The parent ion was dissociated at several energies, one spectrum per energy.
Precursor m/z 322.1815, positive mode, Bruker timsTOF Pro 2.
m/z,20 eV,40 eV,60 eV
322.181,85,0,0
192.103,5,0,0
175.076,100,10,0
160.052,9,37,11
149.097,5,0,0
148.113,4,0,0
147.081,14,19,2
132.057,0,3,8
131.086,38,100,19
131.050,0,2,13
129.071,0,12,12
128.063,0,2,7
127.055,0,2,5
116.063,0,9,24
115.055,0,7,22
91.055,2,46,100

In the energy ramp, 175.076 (C11H11O2+) starts as the base peak and 91.055 (C7H7+) ends as it.
How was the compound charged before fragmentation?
[M+H]+
Key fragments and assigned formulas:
175.076 C11H11O2+; 160.052 C10H8O2+; 147.081 C10H11O+; 131.086 C10H11+; 131.050 C9H7O+; 129.071 C10H9+; 116.063 C9H8+; 115.055 C9H7+
Molecular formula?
C21H23NO2
Write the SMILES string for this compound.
COc1ccccc1C1CC1C(=O)NCC1CCc2ccccc21
